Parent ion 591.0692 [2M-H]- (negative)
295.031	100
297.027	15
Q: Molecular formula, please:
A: C13H13ClN2O2S
Q: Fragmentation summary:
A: 295.031 C13H12ClN2O2S-
Q: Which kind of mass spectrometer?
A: Bruker timsTOF Pro 2
Q: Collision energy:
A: 20 eV
Q: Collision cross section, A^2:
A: 229.5
